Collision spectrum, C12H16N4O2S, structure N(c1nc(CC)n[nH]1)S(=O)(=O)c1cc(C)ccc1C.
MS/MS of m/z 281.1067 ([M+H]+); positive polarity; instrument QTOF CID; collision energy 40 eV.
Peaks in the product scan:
INTENSE (over 30%) | 111.067 [C4H7N4+], 112.075, 105.071 [C8H9+]
MODERATE (5 to 30%) | 133.077, 79.055, 103.055 [C8H7+], 213.114, 77.040 [C6H5+], 215.129, 91.055 [C7H7+], 160.087
FAINT (up to 5%) | 175.029, 97.052 [C3H5N4+], 187.098, 143.061, 131.073, 159.035 [C4H7N4OS+]
Ion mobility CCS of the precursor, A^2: 165.8
